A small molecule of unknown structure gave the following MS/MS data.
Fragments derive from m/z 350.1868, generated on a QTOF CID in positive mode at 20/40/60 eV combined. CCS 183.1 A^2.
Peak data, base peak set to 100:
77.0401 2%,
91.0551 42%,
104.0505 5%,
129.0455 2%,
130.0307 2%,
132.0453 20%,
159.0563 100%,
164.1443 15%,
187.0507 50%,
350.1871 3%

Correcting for [M+H]+, the parent compound comes out at 350.1868 - 1.0073 = 349.1795 Da.
Of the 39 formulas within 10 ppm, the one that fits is C21H23N3O2 (+1.4 ppm, RDBE 12).
Product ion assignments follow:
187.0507 C10H7N2O2+, loss of C11H17N
164.1443 C11H18N+, loss of C10H6N2O2
159.0563 C9H7N2O+, loss of C12H17NO
132.0453 C8H6NO+, loss of C13H18N2O
104.0505 C7H6N+, loss of C14H18N2O2
91.0551 C7H7+, loss of C14H17N3O2; benzyl/tropylium
Bond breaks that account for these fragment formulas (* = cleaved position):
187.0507 *C(=O)Cn1ncc2ccccc2c1=O
164.1443 *N(Cc1ccccc1)C(C)CC
159.0563 *Cn1ncc2ccccc2c1=O
132.0453 *C(=O)N(*)Cc1ccccc1
These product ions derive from CCC(C)N(Cc1ccccc1)C(=O)Cn1ncc2ccccc2c1=O, molecular formula C21H23N3O2.
